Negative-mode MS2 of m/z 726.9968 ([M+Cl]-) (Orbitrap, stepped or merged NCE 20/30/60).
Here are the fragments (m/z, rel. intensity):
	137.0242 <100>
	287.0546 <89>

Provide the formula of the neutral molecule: C28H24N2O11S4
Give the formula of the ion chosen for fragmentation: C28H24ClN2O11S4-
Can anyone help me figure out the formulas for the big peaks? 137.0242 C7H5O3-
What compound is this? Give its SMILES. C1=COC=C2C(C1OC(=O)c1ccc(OC)c(Oc3cc(C=O)ccc3O)c1)N1C(=O)C3(OC)SSSSC1(C(=O)N3C)C2O
